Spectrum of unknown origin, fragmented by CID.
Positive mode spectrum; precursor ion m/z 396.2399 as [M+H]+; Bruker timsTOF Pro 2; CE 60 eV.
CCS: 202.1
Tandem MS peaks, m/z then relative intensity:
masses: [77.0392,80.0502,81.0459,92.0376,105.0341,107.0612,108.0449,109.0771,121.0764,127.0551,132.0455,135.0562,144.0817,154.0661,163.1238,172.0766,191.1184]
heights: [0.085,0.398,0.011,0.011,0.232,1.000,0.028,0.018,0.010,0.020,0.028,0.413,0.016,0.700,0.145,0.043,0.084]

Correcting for [M+H]+, the parent compound comes out at 396.2399 - 1.0073 = 395.2326 Da.
formula_candidates=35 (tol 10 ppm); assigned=C22H29N5O2; error=+1.3 ppm; rdbe=11
Fragment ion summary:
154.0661 C11H8N+, loss of C11H22N4O2
135.0562 C7H7N2O+, loss of C15H23N3O
107.0612 C6H7N2+, loss of C16H23N3O2
105.0341 C7H5O+, loss of C15H25N5O; benzoyl
80.0502 C5H6N+, loss of C17H24N4O2
Confirmed: C(C)(C)Cn1ncc(C(=O)NC2CCN(c3ccccc3C(N)=O)C2)c1C1CC1 (C22H29N5O2).
Why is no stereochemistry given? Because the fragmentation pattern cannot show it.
